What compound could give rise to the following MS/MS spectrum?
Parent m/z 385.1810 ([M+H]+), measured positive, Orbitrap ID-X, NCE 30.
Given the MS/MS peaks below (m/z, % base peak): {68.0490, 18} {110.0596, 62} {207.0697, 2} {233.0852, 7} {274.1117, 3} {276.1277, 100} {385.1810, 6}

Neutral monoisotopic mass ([M+H]+): 385.1810 - 1.0073 = 384.1737 Da
Exam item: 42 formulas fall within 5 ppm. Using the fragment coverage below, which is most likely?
C14H27F2N4O4P -0.2 ppm, 100%
C20H30Cl2N2O +0.5 ppm, 100%
C13H23F3N6O4 +1.1 ppm, 100%
C19H24N6OS +1.3 ppm, 100%
C16H22F2N6O3 +4.1 ppm, 100%
C19H24N6OS and C20H30Cl2N2O explain the fragments about equally well. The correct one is C19H24N6OS (+1.3 ppm, RDBE 11).
My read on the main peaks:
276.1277 C13H18N5S+, loss of C6H7NO
274.1117 C13H16N5S+, loss of C6H9NO
233.0852 C11H13N4S+, loss of C8H12N2O
110.0596 C6H8NO+, loss of C13H17N5S
68.0490 C4H6N+, loss of C15H19N5OS
Substructures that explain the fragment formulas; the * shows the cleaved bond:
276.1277 *N1CCN(c2ccc(-c3sc(C)nc3C)nn2)CC1
274.1117 *N1CCN(c2ccc(-c3sc(C)nc3C)nn2)CC1
110.0596 *Cc1c(C)noc1C
It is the C19H24N6OS compound drawn as n1nc(-c2sc(C)nc2C)ccc1N1CCN(Cc2c(C)noc2C)CC1.
